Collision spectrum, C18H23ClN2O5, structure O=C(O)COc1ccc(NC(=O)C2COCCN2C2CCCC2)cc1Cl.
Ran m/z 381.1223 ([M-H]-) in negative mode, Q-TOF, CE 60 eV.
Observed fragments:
140.998:100 323.115:32[C16H20ClN2O3-] 167.986:30[C7H3ClNO2-] 323.107:11
CCS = 220.6
